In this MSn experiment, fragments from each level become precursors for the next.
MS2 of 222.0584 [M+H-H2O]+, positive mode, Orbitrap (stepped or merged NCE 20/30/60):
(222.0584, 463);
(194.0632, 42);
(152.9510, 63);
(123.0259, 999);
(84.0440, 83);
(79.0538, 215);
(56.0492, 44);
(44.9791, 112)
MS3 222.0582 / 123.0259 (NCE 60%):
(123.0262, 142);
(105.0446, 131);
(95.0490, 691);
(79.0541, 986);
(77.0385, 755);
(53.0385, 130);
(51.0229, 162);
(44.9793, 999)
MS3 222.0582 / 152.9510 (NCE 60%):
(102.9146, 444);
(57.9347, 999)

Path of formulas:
C11H12NO2S+, minus C4H5NO2 gives C7H7S+
Chemical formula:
C11H13NO3S
Translate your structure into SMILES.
C(=O)(O)CCC(=O)N1CCc2sccc2C1
Name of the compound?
4-oxo-4-{4H,5H,6H,7H-thieno[3,2-c]pyridin-5-yl}butanoic acid
